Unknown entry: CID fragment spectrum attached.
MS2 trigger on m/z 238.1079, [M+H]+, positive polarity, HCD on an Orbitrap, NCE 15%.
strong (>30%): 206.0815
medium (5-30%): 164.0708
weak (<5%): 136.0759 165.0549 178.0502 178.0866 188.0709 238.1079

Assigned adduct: [M+H]+. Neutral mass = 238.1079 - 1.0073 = 237.1006 Da.
Accurate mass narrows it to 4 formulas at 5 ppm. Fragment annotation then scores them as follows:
C12H15NO4 +2.2 ppm, 99%
C9H16FNO5 -2.6 ppm, 0%
C10H17F2NOS +3.1 ppm, 89%
C13H11N5 -3.5 ppm, 0%
Result: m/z 164.0708 explained (C9H10NO2+, C12H15NO4); not explained (C10H17F2NOS).
The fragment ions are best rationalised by C12H15NO4 (delta +2.2 ppm, RDBE 6).
Observed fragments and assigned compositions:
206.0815 C11H12NO3+, loss of methanol (CH4O)
164.0708 C9H10NO2+, loss of C3H6O2
Fragment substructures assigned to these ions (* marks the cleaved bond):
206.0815 *C(=O)c1ccc(NC(C)=O)cc1OCC
Which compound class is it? Benzoic acids and derivatives
Final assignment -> Ethopabate, C12H15NO4, C(C)Oc1cc(NC(C)=O)ccc1C(=O)OC
